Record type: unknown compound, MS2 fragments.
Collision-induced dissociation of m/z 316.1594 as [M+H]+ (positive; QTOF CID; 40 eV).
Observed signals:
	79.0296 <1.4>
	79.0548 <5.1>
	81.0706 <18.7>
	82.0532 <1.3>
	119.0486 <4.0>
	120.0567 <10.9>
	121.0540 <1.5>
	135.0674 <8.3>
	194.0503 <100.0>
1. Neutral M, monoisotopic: 315.1518
2. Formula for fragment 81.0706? C6H9+
3. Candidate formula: C16H21N5S
4. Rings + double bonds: 9
5. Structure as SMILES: Cn1c(SCC2CCC=CCCC2)nnc1-c1cnccn1
